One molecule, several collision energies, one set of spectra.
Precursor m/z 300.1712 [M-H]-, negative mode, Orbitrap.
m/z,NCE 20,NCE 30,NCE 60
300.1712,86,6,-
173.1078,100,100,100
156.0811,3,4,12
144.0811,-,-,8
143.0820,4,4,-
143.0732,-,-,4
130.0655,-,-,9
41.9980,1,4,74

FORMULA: C17H23N3O2
SMILES: C1COCCC1NC(=O)NCCc1c[nH]c2cccc(C)c12
